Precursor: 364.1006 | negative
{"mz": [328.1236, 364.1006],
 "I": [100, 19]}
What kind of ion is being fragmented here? [M+Cl]-. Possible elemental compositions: C16H19N5OS (+0.5 ppm), C11H23NO10 (-3.0 ppm), C13H17F2N5O3 (+3.8 ppm), C10H22Cl2FN7 (+4.3 ppm); 22 CHNOPSFCl formulas within 5 ppm. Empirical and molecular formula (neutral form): C16H19N5OS. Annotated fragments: 328.1236 C16H18N5OS-. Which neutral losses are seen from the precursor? ClH (hydrogen chloride) to 328.1236. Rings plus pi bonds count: 10. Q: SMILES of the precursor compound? N(Cc1nnc2ccccn12)C(=O)C(CCSC)n1cccc1. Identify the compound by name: 4-(methylsulfanyl)-2-(1H-pyrrol-1-yl)-N-([1,2,4]triazolo[4,3-a]pyridin-3-ylmethyl)butanamide. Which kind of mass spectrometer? Orbitrap ID-X. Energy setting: 15% (normalized).
